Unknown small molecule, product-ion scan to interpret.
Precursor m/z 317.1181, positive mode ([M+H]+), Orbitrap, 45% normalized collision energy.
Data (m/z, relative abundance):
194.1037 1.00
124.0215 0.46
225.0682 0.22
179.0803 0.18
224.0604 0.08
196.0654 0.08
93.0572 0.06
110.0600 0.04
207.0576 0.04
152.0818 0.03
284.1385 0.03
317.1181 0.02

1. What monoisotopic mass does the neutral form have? 316.1106
2. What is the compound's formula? C14H16N6OS
3. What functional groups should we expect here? methoxy, thioether, pyridine, pyrazole
4. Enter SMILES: COc1nn(C)cc1-c1nnc(SCc2ccccn2)n1C
